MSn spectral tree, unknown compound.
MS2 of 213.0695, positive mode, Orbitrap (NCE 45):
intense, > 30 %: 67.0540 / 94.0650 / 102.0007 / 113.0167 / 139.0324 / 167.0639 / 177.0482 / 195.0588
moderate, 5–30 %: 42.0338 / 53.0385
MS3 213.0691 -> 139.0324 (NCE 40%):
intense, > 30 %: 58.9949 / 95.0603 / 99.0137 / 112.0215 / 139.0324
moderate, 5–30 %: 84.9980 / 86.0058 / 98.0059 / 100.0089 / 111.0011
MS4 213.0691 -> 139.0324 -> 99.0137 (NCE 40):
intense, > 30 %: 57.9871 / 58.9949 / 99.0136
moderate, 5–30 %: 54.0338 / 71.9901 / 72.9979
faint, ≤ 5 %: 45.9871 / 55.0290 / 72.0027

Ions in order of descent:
C9H13N2O2S+ -(C3H6O2)-> C6H7N2S+ -(C2H2N)-> C4H5NS+
1. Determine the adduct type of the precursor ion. [M+H]+
2. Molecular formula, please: C9H12N2O2S
3. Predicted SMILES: O=C(O)C1CCCN(c2nccs2)C1
